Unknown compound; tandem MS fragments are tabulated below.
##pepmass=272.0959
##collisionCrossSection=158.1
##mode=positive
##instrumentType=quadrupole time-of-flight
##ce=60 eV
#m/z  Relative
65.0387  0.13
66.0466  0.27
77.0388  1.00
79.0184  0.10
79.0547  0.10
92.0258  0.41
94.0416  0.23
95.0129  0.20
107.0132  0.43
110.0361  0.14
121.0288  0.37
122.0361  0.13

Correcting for [M+H]+, the parent compound comes out at 272.0959 - 1.0073 = 271.0886 Da.
Formula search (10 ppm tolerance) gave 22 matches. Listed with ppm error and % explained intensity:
C11H15FN3O2P +0.1 ppm, 100%
C10H11F2N5O2 +2.0 ppm, 100%
C12H17NO4S +2.9 ppm, 100%
Equally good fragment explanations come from C12H17NO4S and C10H11F2N5O2. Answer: C12H17NO4S, with +2.9 ppm error and RDBE 5.
Annotated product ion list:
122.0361 C7H6O2+, loss of C5H12NO2S
121.0288 C7H5O2+, loss of C5H13NO2S
94.0416 C6H6O+, loss of C6H12NO3S
92.0258 C6H4O+, loss of C6H14NO3S
79.0547 C6H7+, loss of C6H11NO4S
77.0388 C6H5+, loss of C6H13NO4S; phenyl
Best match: 1-(3,4-dimethoxybenzenesulfonyl)pyrrolidine (C12H17NO4S), SMILES O=S(=O)(c1ccc(OC)c(OC)c1)N1CCCC1
